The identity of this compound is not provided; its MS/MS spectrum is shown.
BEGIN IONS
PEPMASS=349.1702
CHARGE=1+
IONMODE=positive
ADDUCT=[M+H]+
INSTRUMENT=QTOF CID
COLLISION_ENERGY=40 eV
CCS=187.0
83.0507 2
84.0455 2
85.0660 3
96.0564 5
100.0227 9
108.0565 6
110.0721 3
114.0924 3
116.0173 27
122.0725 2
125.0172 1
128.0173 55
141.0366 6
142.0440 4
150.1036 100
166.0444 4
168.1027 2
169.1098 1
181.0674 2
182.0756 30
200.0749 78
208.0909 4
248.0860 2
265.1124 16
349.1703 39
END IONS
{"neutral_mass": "348.1620", "fragments": "200.0749 C9H14NO2S+; 150.1036 C8H12N3+; 128.0173 C5H6NOS+", "formula": "C17H24N4O2S", "rdbe": "8", "smiles": "O=C1C(Sc2nnc(C3CC3)n2C2CC2)CCN1C1CCOCC1", "name": "3-[(4,5-dicyclopropyl-4H-1,2,4-triazol-3-yl)sulfanyl]-1-(oxan-4-yl)pyrrolidin-2-one"}
